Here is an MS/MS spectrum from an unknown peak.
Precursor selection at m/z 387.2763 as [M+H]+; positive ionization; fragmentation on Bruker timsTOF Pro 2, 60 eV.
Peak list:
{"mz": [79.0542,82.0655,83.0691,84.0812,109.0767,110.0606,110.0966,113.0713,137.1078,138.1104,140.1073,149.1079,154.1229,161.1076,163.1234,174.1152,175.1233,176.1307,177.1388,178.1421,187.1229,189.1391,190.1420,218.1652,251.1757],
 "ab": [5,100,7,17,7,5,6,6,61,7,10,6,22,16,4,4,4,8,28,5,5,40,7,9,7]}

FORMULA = C22H34N4O2
RDBE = 8
GROUPS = amide; tertiary amine; morpholine; pyrrolidine; imidazole
SMILES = Cn1c(C2CCCN2CC(=O)N2CCOC3CCCCC32)nc2c1CCCC2
